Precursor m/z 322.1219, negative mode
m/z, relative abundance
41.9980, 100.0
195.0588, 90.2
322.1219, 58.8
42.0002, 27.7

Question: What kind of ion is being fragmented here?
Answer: [M-H]-
Question: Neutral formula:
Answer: C15H21N3O3S
Question: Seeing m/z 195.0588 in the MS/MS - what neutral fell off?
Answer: C6H9NO2
Question: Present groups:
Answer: amide, alcohol, piperidine, thiazole
Question: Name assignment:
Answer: 1-(4-cyclopentyl-1,3-thiazole-5-carbonyl)-4-hydroxypiperidine-4-carboxamide
Question: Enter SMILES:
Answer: s1cnc(C2CCCC2)c1C(=O)N1CCC(O)(C(N)=O)CC1
Question: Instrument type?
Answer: Orbitrap ID-X
Question: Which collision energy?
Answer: 30% (normalized)
